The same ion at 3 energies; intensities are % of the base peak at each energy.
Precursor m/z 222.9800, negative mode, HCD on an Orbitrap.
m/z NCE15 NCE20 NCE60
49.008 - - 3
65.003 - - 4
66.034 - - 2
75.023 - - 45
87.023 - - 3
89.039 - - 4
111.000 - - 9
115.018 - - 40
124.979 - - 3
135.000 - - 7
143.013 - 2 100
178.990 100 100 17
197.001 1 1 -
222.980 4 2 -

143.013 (C9H3O2-) becomes the base peak at high energy, while 178.990 (C9H4ClO2-) holds that role at low energy.
ADDUCT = [M-H]-
FORMULA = C10H5ClO4
SMILES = O=C(O)c1cc(=O)c2cc(Cl)ccc2o1
